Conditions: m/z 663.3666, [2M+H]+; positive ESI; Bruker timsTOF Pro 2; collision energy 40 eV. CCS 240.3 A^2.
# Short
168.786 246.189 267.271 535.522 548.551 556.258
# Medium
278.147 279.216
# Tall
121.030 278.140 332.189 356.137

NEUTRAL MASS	331.1784
PRECURSOR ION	C38H51N2O8+
FRAGMENTS	278.140 C15H20NO4+
FORMULA	C19H25NO4
RDBE	8
GROUPS	carboxylic acid, amide, benzene ring, piperidine
SMILES	O=C(O)CCC1CCCN(C(=O)c2ccccc2OCC2CC2)C1
